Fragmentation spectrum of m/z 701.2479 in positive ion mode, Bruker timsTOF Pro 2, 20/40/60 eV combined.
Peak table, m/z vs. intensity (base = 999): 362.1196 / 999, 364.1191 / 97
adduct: [2M+Na]+
neutral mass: 339.1304
formula: C17H22FNO3S
precursor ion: C34H44F2N2NaO6S2+
